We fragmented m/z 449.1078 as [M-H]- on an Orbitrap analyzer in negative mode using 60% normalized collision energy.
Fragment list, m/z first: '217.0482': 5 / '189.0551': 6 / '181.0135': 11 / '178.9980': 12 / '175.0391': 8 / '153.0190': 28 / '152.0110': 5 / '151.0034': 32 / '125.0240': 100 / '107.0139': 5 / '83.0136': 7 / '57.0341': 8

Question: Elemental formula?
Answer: C21H22O11
Question: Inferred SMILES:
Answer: CC1OC(Oc2cc(O)c3c(c2)OC(c2ccc(O)c(O)c2)C(O)C3=O)C(O)C(O)C1O
Question: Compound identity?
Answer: Taxifolin 7-O-rhamnoside
